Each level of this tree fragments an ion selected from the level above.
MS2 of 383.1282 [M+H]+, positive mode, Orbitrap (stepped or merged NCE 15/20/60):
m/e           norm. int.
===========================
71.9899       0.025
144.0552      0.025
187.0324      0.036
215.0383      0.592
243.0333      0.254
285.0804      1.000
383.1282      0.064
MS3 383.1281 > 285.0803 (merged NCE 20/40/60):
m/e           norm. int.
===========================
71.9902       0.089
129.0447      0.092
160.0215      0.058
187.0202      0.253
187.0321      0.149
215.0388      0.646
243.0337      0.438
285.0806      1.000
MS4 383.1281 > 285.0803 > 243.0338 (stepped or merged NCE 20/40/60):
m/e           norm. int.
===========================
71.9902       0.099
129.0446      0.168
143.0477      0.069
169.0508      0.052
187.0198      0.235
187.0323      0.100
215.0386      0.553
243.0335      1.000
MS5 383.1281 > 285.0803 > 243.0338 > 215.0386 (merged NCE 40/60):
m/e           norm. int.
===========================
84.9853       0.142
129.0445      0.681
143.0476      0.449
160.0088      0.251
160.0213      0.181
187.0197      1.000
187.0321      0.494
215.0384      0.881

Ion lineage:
C18H19N6O2S+ -(C4H6N2O)-> C14H13N4OS+ -(C3H6)-> C11H7N4OS+ -(CO)-> C10H7N4S+
Formula	C18H18N6O2S
Smiles	Cc1cc(NC(=O)CSc2nnc3c4ccccc4n(C(C)C)c3n2)no1
